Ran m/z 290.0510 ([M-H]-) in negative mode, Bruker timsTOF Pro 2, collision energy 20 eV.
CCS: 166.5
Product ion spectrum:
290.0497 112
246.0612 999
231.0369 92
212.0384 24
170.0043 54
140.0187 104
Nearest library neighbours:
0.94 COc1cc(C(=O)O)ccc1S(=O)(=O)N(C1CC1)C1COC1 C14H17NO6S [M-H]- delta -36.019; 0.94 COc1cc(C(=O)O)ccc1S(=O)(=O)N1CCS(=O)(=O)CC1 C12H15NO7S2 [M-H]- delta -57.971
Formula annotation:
C11H14FNO5S
What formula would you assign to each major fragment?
246.0612 C10H13FNO3S-, 231.0369 C9H10FNO3S-, 140.0187 C3H7FNO2S-
Putative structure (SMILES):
c1(OC)cc(C(=O)O)ccc1S(=O)(=O)N(C)CCF
Library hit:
4-[(2-fluoroethyl)(methyl)sulfamoyl]-3-methoxybenzoic acid
